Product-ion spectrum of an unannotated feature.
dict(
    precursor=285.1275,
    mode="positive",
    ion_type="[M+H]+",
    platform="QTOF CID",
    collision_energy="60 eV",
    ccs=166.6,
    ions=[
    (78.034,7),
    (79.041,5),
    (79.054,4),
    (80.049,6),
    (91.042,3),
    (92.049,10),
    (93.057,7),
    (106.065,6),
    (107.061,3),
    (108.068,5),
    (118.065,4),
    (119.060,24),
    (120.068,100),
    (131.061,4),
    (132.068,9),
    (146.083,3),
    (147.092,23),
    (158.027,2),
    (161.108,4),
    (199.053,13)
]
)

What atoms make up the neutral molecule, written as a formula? C13H20N2O3S. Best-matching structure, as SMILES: CN(CC1CCCOC1)c1ccc(S(C)(=O)=O)cn1.
